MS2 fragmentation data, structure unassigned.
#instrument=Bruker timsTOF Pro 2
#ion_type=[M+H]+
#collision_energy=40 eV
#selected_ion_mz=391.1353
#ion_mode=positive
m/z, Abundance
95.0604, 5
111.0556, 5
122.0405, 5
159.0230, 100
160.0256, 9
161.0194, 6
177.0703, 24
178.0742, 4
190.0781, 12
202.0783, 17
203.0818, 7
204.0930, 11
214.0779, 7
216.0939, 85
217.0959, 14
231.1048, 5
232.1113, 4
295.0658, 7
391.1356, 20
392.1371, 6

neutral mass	390.1274
precursor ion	C17H20FN6O2S+
fragments	295.0658 C12H12FN4O2S+; 231.1048 C12H12FN4+; 216.0939 C12H11FN3+; 214.0779 C12H9FN3+; 204.0930 C11H11FN3+; 202.0783 C11H9FN3+; 190.0781 C10H9FN3+; 95.0604 C5H7N2+
formula	C17H19FN6O2S
groups	sulfonamide; benzene ring; pyrazole; aryl fluoride
smiles	C1(NS(=O)(=O)c2cnn(CC)c2)CCc2nnc(-c3ccc(F)cc3)n2C1
